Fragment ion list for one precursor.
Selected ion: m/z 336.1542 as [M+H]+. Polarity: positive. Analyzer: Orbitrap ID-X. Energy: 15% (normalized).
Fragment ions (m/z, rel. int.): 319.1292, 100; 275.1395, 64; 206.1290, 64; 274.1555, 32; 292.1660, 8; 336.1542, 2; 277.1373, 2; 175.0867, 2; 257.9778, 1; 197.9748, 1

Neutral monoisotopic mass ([M+H]+): 336.1542 - 1.0073 = 335.1469 Da
Exam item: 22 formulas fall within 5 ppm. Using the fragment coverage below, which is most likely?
C13H25ClF3NO3 -1.7 ppm, 60%
C14H23F2N3O2S -2.9 ppm, 86%
C16H21N3O5 -3.6 ppm, 98%
C8H23ClFN7O4 -4.4 ppm, 71%
C15H27FNO2PS -4.5 ppm, 63%
Anyone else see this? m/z 274.1555 fits C15H20N3O2+ from C16H21N3O5 but nothing from C14H23F2N3O2S.
Formula C16H21N3O5 matches the most product ion signal (-3.6 ppm, 8 rings plus double bonds).
Fragment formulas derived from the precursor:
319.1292 C16H19N2O5+, loss of ammonia (H3N)
292.1660 C15H22N3O3+, loss of carbon dioxide (CO2)
275.1395 C15H19N2O3+, loss of CH3NO2
274.1555 C15H20N3O2+, loss of CH2O3
206.1290 C11H16N3O+, loss of C5H6O4
Substructures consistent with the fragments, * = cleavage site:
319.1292 *C(=O)c1ccc(N2CCN(C(=O)C(C)(OC)C(=O)O)CC2)cc1
292.1660 *C(C)(OC)C(=O)N1CCN(c2ccc(C(N)=O)cc2)CC1
206.1290 *N1CCN(c2ccc(C(N)=O)cc2)CC1
Final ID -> COC(C)(C(=O)O)C(=O)N1CCN(c2ccc(C(N)=O)cc2)CC1 | C16H21N3O5
